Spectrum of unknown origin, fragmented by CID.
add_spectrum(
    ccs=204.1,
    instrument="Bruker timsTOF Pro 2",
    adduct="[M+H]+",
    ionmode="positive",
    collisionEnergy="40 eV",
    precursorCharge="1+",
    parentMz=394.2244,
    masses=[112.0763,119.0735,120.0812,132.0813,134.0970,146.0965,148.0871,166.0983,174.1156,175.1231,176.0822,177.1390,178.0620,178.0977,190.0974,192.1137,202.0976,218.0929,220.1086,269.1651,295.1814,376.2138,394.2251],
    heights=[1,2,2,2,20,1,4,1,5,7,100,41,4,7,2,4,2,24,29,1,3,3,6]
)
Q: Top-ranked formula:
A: C22H27N5O2
Q: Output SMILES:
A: Cc1ccccc1N1CCN(C(=O)CCc2c(C)nc3cc(O)nn3c2C)CC1
